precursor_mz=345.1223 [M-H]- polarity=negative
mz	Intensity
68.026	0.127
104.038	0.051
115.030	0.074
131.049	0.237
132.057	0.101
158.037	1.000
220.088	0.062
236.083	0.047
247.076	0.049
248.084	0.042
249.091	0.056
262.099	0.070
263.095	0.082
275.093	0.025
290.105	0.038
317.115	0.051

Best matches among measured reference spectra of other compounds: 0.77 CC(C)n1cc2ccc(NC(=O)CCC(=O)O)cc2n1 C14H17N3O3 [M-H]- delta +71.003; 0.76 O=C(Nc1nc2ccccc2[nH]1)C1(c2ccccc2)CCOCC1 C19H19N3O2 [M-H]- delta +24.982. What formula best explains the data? C17H14N8O. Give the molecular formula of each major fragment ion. 263.095 C15H11N4O-, 262.099 C16H12N3O-, 68.026 C2H2N3-. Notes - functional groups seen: amide, benzene ring. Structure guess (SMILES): O=C(Nc1cccc(-n2cnnn2)c1)c1ccc(Cn2cncn2)cc1. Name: N-[3-(1H-1,2,3,4-tetrazol-1-yl)phenyl]-4-[(1H-1,2,4-triazol-1-yl)methyl]benzamide. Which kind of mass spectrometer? Bruker timsTOF Pro 2. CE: 40 eV. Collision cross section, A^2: 187.9.
